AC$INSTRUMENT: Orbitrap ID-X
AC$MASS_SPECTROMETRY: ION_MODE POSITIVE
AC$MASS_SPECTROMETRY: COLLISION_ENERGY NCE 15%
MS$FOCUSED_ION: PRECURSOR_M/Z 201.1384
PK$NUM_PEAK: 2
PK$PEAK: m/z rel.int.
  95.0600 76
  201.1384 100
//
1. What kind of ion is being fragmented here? [M+H]+
2. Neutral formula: C13H16N2
3. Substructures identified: benzene ring; imidazole
4. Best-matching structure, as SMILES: Cc1cccc(C(C)c2cnc[nH]2)c1C
5. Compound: 4-[(1S)-1-(2,3-dimethylphenyl)ethyl]-1H-imidazole
